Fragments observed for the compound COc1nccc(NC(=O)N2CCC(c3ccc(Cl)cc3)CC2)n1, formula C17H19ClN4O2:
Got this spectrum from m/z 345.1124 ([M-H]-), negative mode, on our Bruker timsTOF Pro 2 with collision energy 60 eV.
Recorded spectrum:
64.007 (6), 65.999 (6), 66.010 (4), 92.026 (15), 93.009 (11), 94.041 (3), 107.013 (12), 107.997 (39), 109.028 (59), 111.001 (14), 122.036 (33), 123.020 (48), 124.051 (100), 133.999 (4), 135.007 (45), 150.031 (97)
CCS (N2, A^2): 190.8
